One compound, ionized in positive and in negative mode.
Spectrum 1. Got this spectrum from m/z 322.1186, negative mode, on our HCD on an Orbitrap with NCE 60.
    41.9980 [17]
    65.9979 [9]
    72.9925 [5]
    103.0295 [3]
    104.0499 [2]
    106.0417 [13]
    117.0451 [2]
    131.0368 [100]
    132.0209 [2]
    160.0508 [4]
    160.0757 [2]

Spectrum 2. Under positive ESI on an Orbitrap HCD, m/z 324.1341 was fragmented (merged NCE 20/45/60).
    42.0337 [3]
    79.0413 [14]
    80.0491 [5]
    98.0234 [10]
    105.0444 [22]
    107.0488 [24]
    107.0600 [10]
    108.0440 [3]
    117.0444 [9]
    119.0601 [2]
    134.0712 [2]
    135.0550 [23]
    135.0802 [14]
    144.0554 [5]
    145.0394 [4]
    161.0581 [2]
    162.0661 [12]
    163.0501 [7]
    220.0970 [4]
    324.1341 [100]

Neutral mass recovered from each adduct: 323.1259 from 322.1186 as [M-H]-; 323.1268 from 324.1341 as [M+H]+.
Question: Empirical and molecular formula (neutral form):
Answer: C18H17N3O3
Question: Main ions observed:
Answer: from the [M-H]- precursor, 160.0508 C8H6N3O-, 131.0368 C8H5NO-, 65.9979 C3NO-, 41.9980 CNO-
Question: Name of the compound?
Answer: 2-(4-ETHOXYPHENYL)-N-[3-(PYRIDIN-3-YL)-1,2-OXAZOL-5-YL]ACETAMIDE
Question: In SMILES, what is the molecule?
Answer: c1ncccc1-c1cc(NC(=O)Cc2ccc(OCC)cc2)on1
